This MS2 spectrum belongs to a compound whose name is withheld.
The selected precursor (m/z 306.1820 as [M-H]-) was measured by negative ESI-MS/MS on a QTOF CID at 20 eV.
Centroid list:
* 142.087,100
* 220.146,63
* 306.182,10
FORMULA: C16H25N3O3
SMILES: Cc1nn(C)c(C)c1C(C)C(=O)N(CC(C)C(=O)O)C1CC1
